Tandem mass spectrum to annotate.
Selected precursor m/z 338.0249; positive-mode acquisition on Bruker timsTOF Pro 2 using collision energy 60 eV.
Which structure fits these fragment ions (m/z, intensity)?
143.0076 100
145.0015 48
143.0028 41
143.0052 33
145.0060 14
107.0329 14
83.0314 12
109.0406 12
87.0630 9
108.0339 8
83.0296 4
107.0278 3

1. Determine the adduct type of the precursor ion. [M+H]+
2. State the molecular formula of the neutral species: C12H13ClFNO5S
3. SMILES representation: c1(CS(=O)(=O)N2CCOCC2C(=O)O)c(F)cccc1Cl
